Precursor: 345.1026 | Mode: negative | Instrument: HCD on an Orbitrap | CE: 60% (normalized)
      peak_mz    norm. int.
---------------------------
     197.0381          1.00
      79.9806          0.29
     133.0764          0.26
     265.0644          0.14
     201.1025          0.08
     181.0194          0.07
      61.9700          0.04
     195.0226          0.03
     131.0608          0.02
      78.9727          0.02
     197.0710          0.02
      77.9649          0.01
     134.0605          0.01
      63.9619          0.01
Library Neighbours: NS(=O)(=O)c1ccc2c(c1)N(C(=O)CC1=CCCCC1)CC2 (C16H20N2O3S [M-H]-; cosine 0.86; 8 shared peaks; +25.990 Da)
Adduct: [M-H]-
Formula: C16H18N4O3S
Precursor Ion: C16H17N4O3S-
Fragments: 265.0644 C12H13N2O3S-, 197.0381 C8H9N2O2S-, 79.9806 H2NO2S-
Smiles: O=C(C1CC1)N1CCc2ccc(S(=O)(=O)NCc3ccn[nH]3)cc21
